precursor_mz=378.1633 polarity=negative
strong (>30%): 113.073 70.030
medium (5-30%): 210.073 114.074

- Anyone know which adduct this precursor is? [M-H]-
- Formulas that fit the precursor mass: C22H22FN3O2 (+2.6 ppm), C14H27ClFN7S (-4.1 ppm), C25H21N3O (+5.6 ppm), C11H22FN9O5 (-5.8 ppm), C20H21F4N3 (+9.0 ppm); 76 CHNOPSFCl formulas within 10 ppm
- Formula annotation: C22H22FN3O2
- Which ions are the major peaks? 210.073 C14H9FN-; 113.073 C5H9N2O-; 70.030 C3H4NO-
- Translate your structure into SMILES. NC(=O)C1CCN(C(=O)CCc2c(-c3ccc(F)cc3)[nH]c3ccccc23)C1
- Instrument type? Bruker timsTOF Pro 2
- Collision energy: 60 eV
- Collision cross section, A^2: 182.4
